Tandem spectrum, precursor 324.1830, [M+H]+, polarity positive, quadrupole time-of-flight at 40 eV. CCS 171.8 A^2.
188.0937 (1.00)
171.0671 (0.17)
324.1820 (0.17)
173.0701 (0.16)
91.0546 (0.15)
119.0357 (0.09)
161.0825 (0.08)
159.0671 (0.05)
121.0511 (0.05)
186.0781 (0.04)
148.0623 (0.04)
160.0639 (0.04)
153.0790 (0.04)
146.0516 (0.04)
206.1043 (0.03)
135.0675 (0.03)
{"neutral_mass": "323.1746", "formula": "C18H21N5O", "fragments": "188.0937 C9H10N5+; 171.0671 C9H7N4+; 91.0546 C7H7+", "smiles": "c1ccc(CCCOC2CCN(c3ncnc4nc[nH]c34)C2)cc1"}
